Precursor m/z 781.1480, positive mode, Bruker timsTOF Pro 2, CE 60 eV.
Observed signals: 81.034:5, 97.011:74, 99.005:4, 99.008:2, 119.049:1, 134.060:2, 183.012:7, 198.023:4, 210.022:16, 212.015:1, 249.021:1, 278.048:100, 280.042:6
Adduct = [2M+H]+
Formula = C18H18N2O4S2
Fragments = 210.022 C9H8NO3S+; 198.023 C8H8NO3S+; 183.012 C8H7O3S+; 97.011 C5H5S+; 81.034 C5H5O+
Smiles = c1csc(CNC(=O)c2cc(S(=O)(=O)NCc3ccco3)ccc2C)c1
